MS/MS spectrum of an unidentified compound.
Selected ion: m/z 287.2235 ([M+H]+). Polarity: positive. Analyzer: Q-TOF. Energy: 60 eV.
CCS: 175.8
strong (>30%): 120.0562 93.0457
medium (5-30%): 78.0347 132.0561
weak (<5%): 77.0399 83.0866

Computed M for [M+H]+: 287.2235 - 1.0073 = 286.2162
We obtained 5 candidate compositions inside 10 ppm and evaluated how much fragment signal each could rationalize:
C17H26N4 +1.7 ppm, 100%
C14H27FN4O -2.3 ppm, 92%
C7H24F2N10 +3.1 ppm, 0%
C16H31ClN2 -4.7 ppm, 89%
C16H30O4 +6.3 ppm, 1%
best_formula=C17H26N4 ppm_error=+1.7 rdbe=7
The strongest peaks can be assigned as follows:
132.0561 C7H6N3+, loss of C10H21N
120.0562 C6H6N3+, loss of C11H21N
Annotation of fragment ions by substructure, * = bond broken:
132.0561 *Cc1nnc2ccccn12
120.0562 *c1nnc2ccccn12
What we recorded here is 4-tert-butyl-N-({[1,2,4]triazolo[4,3-a]pyridin-3-yl}methyl)cyclohexan-1-amine, with formula C17H26N4 and SMILES CC(C)(C)C1CCC(NCc2nnc3ccccn23)CC1.
